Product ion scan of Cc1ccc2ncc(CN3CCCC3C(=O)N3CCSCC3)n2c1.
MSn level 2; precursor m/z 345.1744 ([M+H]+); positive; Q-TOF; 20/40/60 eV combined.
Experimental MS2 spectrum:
Strong [over 30%]: 145.0768 / 345.1748
Medium [5 to 30%]: 116.0534 / 133.0767
Weak [up to 5%]: 88.0220 / 92.0499 / 213.1064
Collision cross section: 183.1
